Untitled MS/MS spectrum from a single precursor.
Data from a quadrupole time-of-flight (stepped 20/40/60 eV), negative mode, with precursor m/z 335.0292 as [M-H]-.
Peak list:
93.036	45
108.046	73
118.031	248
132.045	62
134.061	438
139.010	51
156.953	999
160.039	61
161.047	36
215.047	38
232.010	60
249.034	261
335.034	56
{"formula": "C13H12N4O3S2", "groups": "amide, thioether, benzene ring", "smiles": "NC(=O)C1CN(C(=O)CSc2nncs2)c2ccccc2O1"}
